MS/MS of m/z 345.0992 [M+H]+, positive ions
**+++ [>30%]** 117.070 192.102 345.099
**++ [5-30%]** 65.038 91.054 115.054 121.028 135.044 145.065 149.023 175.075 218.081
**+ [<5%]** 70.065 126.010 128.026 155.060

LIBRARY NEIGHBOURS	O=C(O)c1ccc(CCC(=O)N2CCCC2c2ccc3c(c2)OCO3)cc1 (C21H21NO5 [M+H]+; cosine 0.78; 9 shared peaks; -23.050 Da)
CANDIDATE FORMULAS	C9H21N4O6PS (-0.1 ppm), C18H17ClN2O3 (-2.5 ppm), C15H20O7S (-3.1 ppm); 47 CHNOPSFCl formulas within 5 ppm
FORMULA	C18H17ClN2O3
DIAGNOSTIC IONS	91.054 = benzyl/tropylium; 70.065 = pyrrolinium (proline/pyrrolidine immonium)
SMILES	O=C(Nc1ccccc1Cl)N1CCC(c2ccc3c(c2)OCO3)C1
INSTRUMENT	Orbitrap ID-X, MSn scans merged into one pseudo-MS2
COLLISION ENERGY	NCE 20/30/40/60 merged
